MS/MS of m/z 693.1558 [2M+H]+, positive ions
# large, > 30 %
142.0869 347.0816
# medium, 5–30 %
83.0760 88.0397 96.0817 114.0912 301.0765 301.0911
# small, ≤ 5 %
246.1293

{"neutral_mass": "346.0754", "formula": "C14H19ClN2O4S", "smiles": "Cc1cccc(Cl)c1S(=O)(=O)NC1CCN(CC(=O)O)CC1", "instrument": "Bruker timsTOF Pro 2", "collision_energy": "60 eV", "ccs": "249.4"}
